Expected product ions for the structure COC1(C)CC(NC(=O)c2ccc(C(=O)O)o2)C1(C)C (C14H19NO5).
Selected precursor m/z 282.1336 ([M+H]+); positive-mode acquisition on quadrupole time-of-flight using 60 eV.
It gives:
67.054	25	C5H7+
77.039	84
79.055	50	C6H7+
80.063	29	C6H8+
85.065	8	C5H9O+
91.055	63	C7H7+
93.070	88	C7H9+
95.012	53	C5H3O2+
95.086	97	C7H11+
133.102	8
139.003	100	C6H3O4+
139.008	15
